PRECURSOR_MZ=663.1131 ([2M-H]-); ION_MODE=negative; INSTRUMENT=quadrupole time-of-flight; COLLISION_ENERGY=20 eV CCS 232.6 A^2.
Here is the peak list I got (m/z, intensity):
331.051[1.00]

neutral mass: 332.0598
formula: C13H17ClN2O4S
rdbe: 6
